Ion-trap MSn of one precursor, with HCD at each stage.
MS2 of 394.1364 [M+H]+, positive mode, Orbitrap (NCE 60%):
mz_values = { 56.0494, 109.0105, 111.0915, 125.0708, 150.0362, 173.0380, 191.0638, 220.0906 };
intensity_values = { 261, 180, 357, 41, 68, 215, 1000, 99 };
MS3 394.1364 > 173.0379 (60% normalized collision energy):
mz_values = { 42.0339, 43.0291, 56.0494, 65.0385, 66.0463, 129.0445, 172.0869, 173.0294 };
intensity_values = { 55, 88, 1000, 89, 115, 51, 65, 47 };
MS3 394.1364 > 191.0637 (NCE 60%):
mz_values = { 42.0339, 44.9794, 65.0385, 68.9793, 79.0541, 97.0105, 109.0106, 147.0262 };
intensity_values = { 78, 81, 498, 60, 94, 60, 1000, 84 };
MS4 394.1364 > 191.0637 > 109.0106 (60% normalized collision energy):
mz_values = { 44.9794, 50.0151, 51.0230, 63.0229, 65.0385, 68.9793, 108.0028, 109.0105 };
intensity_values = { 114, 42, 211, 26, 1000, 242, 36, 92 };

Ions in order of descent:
C17H24N5O2S2+ -(C11H15N3S)-> C6H9N2O2S+
C17H24N5O2S2+ -(C7H13N3O2S)-> C10H11N2S+
FORMULA: C17H23N5O2S2
SMILES: Cc1nn(CCNS(=O)(=O)c2c(C)nn(C)c2C)c(C)c1-c1ccsc1
